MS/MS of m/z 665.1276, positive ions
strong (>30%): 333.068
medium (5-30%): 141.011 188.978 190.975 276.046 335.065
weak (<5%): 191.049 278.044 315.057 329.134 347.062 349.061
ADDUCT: [2M+H]+
FORMULA: C13H17ClN2O4S
PRECURSOR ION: C26H35Cl2N4O8S2+
FRAGMENTS: 141.011 C7H6ClO+
RDBE: 6
SMILES: CC1(C)CNC(=O)C1NS(=O)(=O)c1cc(OC)ccc1Cl
INSTRUMENT: Bruker timsTOF Pro 2
COLLISION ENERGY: 20/40/60 eV combined
CCS: 234.3
